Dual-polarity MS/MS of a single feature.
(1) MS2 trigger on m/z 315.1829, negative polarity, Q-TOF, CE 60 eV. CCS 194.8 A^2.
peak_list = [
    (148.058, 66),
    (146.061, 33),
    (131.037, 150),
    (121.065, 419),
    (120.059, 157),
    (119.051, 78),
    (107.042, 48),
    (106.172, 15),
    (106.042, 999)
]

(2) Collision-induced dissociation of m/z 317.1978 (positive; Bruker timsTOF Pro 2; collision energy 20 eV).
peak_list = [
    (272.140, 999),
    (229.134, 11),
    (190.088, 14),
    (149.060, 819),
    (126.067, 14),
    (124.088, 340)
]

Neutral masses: 316.1902 from 315.1829 as [M-H]-; 316.1905 from 317.1978 as [M+H]+.
1. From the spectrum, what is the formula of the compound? C17H24N4O2
2. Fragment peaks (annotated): from the [M-H]- precursor, 146.061 C9H8NO-, 121.065 C8H9O-, 119.051 C8H7O-
3. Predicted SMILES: CCc1ccc(C(=O)NCC(c2cnn(C)c2)N(C)C)c(O)c1
